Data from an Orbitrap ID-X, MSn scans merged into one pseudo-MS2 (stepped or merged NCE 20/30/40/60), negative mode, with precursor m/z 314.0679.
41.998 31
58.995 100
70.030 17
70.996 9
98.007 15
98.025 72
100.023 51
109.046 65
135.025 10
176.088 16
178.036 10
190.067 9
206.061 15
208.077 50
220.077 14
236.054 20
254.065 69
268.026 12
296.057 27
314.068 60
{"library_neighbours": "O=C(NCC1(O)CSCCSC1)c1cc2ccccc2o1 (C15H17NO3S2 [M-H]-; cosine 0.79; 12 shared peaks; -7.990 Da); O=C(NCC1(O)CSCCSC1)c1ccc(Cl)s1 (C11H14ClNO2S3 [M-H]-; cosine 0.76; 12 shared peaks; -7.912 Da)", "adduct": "[M-H]-", "formula": "C14H18FNO2S2", "precursor_ion": "C14H17FNO2S2-", "fragments": "254.065 C12H13FNO2S-; 98.025 C4H4NO2-; 58.995 C2H3S-", "smiles": "O=C(Cc1ccc(F)cc1)NCC1(O)CSCCSC1"}
